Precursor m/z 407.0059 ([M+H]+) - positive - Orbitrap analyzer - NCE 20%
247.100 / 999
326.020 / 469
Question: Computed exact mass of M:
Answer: 405.9987
Question: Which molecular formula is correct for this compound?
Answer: C17H15BrN2O3S
Question: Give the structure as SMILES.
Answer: NS(=O)(=O)c1cccc(NC(=O)C2C3Cc4c(Br)cccc4C32)c1
